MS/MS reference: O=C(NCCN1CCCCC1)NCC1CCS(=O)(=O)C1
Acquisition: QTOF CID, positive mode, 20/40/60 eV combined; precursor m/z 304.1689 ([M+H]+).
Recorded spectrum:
112.113	144
127.087	38
129.139	112
133.032	85
155.119	123
219.081	480
304.171	999
CCS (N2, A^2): 163.7
